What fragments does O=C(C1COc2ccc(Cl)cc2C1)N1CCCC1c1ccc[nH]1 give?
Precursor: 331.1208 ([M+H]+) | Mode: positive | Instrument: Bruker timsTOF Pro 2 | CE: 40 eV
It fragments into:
++ [5–30 %]: 80.050 [C5H6N+] 93.070 [C7H9+] 103.055 [C8H7+] 118.066 [C8H8N+] 139.032 [C8H8Cl+] 167.027 [C9H8ClO+]. +++ [> 30 %]: 70.066 [C4H8N+] 120.081 [C8H10N+].
Collision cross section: 175.6
